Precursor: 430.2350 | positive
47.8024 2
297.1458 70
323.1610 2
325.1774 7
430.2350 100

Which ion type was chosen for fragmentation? [M+H]+. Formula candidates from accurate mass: C24H27N7O (0.0 ppm), C21H28FN7O2 (-2.6 ppm), C18H37F2N3O2S2 (-4.2 ppm), C15H35N5O7S (+4.7 ppm); 45 CHNOPSFCl formulas within 5 ppm. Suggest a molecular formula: C24H27N7O. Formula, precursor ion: C24H28N7O+. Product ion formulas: 325.1774 C17H21N6O+, 297.1458 C15H17N6O+. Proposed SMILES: COc1ccc(Nc2nc(N3CCN(Cc4ccccc4)CC3)nc3c2cnn3C)cc1. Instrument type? Orbitrap ID-X. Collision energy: 20% (normalized).
